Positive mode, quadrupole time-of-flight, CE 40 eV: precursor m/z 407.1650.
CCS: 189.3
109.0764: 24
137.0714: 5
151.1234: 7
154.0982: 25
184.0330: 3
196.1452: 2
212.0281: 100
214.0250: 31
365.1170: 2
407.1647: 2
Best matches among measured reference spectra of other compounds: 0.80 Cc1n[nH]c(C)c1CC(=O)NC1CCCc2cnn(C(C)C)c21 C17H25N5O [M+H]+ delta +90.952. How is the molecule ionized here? [M+H]+. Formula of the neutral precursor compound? C20H24ClFN4O2. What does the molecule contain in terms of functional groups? amide, lactam, benzene ring, pyrazole, aryl fluoride, aryl chloride. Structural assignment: Cc1nn(C(C)C)c(C)c1CC(=O)NC1CC(=O)N(c2ccc(Cl)c(F)c2)C1.
